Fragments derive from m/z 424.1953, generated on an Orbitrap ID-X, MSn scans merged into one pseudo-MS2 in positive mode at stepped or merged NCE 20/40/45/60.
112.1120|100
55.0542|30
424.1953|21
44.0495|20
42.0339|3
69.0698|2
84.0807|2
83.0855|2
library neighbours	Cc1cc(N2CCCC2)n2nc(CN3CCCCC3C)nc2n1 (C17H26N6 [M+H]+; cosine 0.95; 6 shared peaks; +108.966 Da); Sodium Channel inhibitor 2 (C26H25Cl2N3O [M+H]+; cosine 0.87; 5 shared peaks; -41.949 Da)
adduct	[M+H]+
neutral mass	423.1882
formula	C20H24F3N5O2
smiles	CC1CCCCN1CC(=O)Nc1ccc(F)c(NC(=O)c2cnn(C)c2C(F)F)c1
